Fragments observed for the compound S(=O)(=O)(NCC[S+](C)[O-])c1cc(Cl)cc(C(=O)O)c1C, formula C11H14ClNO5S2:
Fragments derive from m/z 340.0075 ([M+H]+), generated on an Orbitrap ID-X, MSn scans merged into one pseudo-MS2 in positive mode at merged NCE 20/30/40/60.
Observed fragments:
1) 95.049 = 444
2) 113.015 = 999 "C6H6Cl+"
3) 122.999 = 833 "C7H4Cl+"
4) 124.007 = 718
5) 152.002 = 335 "C8H5ClO+"
6) 169.005 = 383 "C8H6ClO2+"
7) 257.999 = 935 "C10H9ClNO3S+"
8) 340.007 = 723 "C11H15ClNO5S2+"
